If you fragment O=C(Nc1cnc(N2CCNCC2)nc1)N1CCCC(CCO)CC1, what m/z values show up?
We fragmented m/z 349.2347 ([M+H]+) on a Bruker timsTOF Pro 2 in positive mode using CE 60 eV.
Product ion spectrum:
189.078:4 [C9H9N4O+], 163.062:100 [C7H7N4O+]
137.047:8 [C5H5N4O+], 136.051:13
122.038:4, 121.042:12
120.020:4 [C5H2N3O+], 108.056:4 [C5H6N3+]
